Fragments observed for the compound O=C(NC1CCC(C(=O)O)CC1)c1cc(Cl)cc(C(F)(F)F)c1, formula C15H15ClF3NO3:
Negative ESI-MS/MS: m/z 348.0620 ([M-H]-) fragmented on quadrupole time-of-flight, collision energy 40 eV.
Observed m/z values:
ProductMz            RelativeIntensity    assignment
124.077              30.9                 C7H10NO-
125.061              5.4                  C7H9O2-
168.067              100.0                C8H10NO3-
178.988              93.2                 C7H3ClF3-
221.993              2.2
302.056              2.3                  C14H12ClF3NO-
348.062              26.1                 C15H14ClF3NO3-
CCS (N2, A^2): 176.7
